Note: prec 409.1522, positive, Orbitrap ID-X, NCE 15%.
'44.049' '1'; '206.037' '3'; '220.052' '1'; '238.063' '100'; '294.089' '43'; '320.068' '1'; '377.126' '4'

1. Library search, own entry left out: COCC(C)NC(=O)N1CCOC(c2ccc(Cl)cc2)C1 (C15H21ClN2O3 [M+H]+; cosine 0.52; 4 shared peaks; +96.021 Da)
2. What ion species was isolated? [M+H]+
3. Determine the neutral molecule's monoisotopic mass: 408.1452
4. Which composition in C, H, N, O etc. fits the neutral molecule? C20H25ClN2O5
5. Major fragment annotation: 377.126 C19H22ClN2O4+, 294.089 C15H17ClNO3+, 238.063 C12H13ClNO2+
6. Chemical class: Pyridines and derivatives / Hydropyridines
7. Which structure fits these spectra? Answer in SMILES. CCOC(=O)C1=C(COCCN)NC(C)=C(C(=O)OC)C1c1ccccc1Cl
8. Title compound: Levamlodipine
